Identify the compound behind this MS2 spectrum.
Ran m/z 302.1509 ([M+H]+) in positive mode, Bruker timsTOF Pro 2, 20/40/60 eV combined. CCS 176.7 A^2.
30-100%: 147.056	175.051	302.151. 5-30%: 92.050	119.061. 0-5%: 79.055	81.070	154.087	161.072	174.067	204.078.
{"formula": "C16H19N3O3", "smiles": "c1(C(=O)N2CC3(CCOCC3)C2)ccc2[nH]c(=O)n(C)c2c1", "name": "1-methyl-6-{7-oxa-2-azaspiro[3.5]nonane-2-carbonyl}-2,3-dihydro-1H-1,3-benzodiazol-2-one"}
